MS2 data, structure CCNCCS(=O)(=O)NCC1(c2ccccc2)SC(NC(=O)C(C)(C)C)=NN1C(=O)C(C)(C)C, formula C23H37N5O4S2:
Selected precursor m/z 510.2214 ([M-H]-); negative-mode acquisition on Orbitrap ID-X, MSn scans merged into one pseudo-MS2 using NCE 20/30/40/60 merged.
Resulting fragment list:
Abundant (>30%): 68.0014 [C2N2O-]	125.0717 [C6H9N2O-]
Less abundant (5-30%): 40.0065 [CN2-]	41.9983 [CNO-]	63.9622 [O2S-]	136.0436 [C4H10NO2S-]	224.1398 [C11H18N3O2-]	235.1114
